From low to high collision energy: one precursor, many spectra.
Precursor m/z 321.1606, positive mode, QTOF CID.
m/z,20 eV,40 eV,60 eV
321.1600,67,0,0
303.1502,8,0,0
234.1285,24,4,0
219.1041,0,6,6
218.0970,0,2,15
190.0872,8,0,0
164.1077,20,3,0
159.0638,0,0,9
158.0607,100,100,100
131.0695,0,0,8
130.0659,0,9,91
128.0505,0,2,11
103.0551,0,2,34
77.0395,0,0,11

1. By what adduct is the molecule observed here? [M+H]+
2. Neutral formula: C20H20N2O2
3. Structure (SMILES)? c1ccc2[nH]c(C)c(C(=O)N3CCOC(c4ccccc4)C3)c2c1
